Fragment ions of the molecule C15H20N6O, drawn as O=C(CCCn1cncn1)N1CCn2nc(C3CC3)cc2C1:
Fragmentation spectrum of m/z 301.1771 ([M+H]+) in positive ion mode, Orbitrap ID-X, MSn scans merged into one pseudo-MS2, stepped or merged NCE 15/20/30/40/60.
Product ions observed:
(301.177, 15) [C15H21N6O+] (232.145, 100) [C13H18N3O+] (190.097, 27) [C10H12N3O+] (164.118, 7) [C9H14N3+] (135.092, 8) [C8H11N2+] (110.060, 10) [C6H8NO+] (81.045, 10) [C4H5N2+] (70.029, 7) [C3H4NO+]
